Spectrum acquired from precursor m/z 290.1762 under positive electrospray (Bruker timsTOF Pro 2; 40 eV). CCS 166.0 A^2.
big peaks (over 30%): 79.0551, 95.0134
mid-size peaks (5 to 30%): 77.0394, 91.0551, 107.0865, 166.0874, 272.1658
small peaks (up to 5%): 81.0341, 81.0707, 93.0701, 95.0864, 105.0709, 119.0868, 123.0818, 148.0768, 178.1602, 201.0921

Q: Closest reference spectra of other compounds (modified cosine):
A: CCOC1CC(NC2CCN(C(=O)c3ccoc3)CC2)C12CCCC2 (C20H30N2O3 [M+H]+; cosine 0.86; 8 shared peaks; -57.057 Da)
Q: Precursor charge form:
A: [M+H]+
Q: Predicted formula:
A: C17H23NO3
Q: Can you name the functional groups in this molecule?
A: amide, morpholine, furan
Q: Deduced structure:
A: CC1(C)CN(C(=O)c2ccco2)CC2(CC3CCC2C3)O1
